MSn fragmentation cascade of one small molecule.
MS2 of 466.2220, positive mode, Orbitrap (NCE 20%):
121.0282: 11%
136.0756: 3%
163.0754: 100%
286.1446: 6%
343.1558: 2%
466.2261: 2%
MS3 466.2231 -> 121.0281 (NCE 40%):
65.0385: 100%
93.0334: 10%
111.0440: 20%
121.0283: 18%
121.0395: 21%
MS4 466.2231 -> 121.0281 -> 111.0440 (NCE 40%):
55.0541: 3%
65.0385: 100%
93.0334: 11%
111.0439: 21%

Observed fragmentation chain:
C27H32NO6+ -(C20H27NO4)-> C7H5O2+
Q: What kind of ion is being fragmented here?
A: [M+H]+
Q: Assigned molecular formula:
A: C27H31NO6
Q: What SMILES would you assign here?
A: COc1ccc(OCC(O)CN(C(=O)c2ccc(OC(C)C)cc2)c2ccc(OC)cc2)cc1
